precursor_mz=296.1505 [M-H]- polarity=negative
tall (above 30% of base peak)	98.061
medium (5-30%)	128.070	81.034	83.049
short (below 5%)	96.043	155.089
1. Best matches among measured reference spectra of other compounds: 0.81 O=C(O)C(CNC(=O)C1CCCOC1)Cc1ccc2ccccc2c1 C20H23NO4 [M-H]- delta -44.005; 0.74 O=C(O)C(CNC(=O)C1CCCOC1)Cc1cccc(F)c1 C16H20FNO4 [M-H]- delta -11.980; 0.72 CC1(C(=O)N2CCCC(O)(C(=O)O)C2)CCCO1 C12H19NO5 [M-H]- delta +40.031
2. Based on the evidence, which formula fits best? C15H23NO5
3. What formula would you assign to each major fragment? 128.070 C6H10NO2-, 98.061 C5H8NO-, 83.049 C5H7O-, 81.034 C5H5O-
4. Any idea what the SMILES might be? CC1CC(C(=O)NCC2CCC(C3CC3)O2)OC1C(=O)O
5. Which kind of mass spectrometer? Bruker timsTOF Pro 2
6. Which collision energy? 60 eV
7. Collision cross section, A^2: 183.8
